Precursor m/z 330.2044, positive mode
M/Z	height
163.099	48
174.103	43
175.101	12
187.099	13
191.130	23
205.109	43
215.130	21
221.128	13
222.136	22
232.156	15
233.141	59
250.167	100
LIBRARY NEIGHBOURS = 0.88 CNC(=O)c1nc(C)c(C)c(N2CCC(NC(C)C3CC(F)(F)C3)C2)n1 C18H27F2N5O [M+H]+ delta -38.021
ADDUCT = [M+H]+
FORMULA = C16H23N7O
PRECURSOR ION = C16H24N7O+
FRAGMENTS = 250.167 C12H20N5O+, 233.141 C12H17N4O+, 222.136 C10H16N5O+, 215.130 C12H15N4+, 205.109 C10H13N4O+, 191.130 C10H15N4+, 174.103 C10H12N3+, 163.099 C8H11N4+
SMILES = CNC(=O)c1nc(C)c(C)c(N2CCC(NCc3cc[nH]n3)C2)n1
INSTRUMENT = Bruker timsTOF Pro 2
COLLISION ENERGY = 40 eV
CCS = 179.9
